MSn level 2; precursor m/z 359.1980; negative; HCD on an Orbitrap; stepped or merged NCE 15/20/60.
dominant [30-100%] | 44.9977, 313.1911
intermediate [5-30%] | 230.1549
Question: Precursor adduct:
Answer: [M+HCOO]-
Question: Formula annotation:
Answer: C19H26N2O2
Question: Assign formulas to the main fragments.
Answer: 313.1911 C19H25N2O2-; 230.1549 C15H20NO-
Question: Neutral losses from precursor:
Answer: CH2O2 (formic acid from the adduct) to 313.1911
Question: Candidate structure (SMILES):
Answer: O=C(CCC1CCCC1)Nc1ccc(CC(=O)NC2CC2)cc1
